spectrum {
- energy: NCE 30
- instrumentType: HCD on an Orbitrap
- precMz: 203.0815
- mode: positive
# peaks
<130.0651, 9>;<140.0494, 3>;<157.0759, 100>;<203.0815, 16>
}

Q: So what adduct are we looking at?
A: [M+H]+
Q: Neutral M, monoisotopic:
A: 202.0742
Q: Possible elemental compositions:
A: C11H10N2O2 (0.0 ppm), C8H14ClF3 (+3.0 ppm), C6H13F3N2S (-4.6 ppm); 4 CHNOPSFCl formulas within 5 ppm
Q: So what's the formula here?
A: C11H10N2O2
Q: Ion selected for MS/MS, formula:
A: C11H11N2O2+
Q: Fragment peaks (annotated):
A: 157.0759 C10H9N2+
Q: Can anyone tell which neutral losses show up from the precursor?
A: CH2O2 (formic acid (or H2O + CO)) to 157.0759
Q: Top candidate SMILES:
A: O=C(O)Cc1cn[nH]c1-c1ccccc1
